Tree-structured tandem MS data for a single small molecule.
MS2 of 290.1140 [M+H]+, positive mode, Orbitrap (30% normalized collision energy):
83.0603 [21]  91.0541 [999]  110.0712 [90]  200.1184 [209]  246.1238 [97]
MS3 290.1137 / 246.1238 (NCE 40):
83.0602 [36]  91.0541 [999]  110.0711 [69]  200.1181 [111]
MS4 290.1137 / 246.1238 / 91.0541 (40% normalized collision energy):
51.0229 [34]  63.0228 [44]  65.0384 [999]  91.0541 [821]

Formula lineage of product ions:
C14H16N3O4+, minus CO2 gives C13H16N3O2+, minus C6H9N3O2 gives C7H7+
{"formula": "C14H15N3O4", "class": "Organic acids and derivatives > Carboxylic acids and derivatives > Amino acids, peptides, and analogues", "smiles": "c1ccccc1COC(=O)NC(Cc1cnc[nH]1)C(=O)O", "name": "Z-His-OH"}
